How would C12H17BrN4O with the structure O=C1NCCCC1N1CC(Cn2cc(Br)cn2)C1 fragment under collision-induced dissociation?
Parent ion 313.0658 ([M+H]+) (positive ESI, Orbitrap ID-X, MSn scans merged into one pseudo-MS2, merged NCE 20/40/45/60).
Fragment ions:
    mz=55.0541 h=4
    mz=68.0492 h=4
    mz=70.0649 h=49
    mz=82.0649 h=14
    mz=99.0914 h=24
    mz=119.0602 h=6
    mz=120.0680 h=3
    mz=127.0863 h=23
    mz=158.9550 h=4
    mz=198.9864 h=21
    mz=201.0021 h=6
    mz=216.0131 h=4
    mz=313.0658 h=100
